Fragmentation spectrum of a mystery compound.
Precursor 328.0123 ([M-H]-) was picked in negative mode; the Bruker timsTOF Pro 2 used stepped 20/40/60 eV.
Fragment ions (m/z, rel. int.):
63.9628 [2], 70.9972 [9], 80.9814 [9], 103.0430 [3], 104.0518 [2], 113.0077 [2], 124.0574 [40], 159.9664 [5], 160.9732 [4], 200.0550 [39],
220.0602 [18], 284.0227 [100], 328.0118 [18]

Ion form [M-H]-; neutral M computed as 328.0123 + 1.0073 = 329.0196.
87 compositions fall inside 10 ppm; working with C13H12FNO4S2 (+1.2 ppm; RDBE 8).
Observed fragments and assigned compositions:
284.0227 C12H11FNO2S2-, loss of carbon dioxide (CO2)
160.9732 C5H5O2S2-, loss of C8H6FNO2
124.0574 C7H7FN-, loss of C6H4O4S2
Fragments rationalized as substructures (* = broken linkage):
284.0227 *c1sc(S(=O)(=O)Nc2ccc(C)cc2F)cc1C
160.9732 *c1sc(S(*)(=O)=O)cc1C
124.0574 *Nc1ccc(C)cc1F
Final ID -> Cc1ccc(NS(=O)(=O)c2cc(C)c(C(=O)O)s2)c(F)c1 | C13H12FNO4S2
